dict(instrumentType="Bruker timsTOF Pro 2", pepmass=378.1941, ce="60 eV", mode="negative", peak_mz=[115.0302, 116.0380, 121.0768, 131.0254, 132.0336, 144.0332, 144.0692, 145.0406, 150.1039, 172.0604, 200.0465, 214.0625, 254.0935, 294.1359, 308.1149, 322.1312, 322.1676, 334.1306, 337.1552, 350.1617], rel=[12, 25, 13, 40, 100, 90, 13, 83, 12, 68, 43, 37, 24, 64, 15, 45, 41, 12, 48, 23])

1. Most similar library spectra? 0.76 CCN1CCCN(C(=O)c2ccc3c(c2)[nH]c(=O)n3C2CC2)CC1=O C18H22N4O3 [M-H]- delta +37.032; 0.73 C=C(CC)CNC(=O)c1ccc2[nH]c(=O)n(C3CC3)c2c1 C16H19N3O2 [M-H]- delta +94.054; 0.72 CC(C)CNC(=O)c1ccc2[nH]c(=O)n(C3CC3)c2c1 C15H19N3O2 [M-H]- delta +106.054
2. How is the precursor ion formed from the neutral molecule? [M-H]-
3. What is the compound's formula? C21H25N5O2
4. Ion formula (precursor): C21H24N5O2-
5. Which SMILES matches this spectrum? CCn1nccc1C1CCN(C(=O)c2ccc3c(c2)[nH]c(=O)n3C2CC2)CC1
